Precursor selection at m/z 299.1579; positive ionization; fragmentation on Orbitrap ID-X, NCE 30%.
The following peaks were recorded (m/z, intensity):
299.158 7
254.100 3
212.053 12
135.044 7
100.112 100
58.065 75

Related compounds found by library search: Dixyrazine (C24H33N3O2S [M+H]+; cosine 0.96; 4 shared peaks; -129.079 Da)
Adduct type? [M+H]+
Theoretical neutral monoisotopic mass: 298.1504
Which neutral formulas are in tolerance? C18H22N2S (+0.9 ppm), C13H25F2O3P (-1.1 ppm), C10H18N8O3 (+1.5 ppm), C14H25ClF2O2 (-1.6 ppm), C9H23ClN6O3 (-4.7 ppm); 13 CHNOPSFCl formulas within 5 ppm
Give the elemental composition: C18H22N2S
Which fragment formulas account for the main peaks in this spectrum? 212.053 C13H10NS+; 100.112 C6H14N+; 58.065 C3H8N+
Compound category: Phenothiazines
Annotation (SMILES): CC(CN(C)C)CN1c2ccccc2Sc2ccccc21
Compound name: trimeprazine
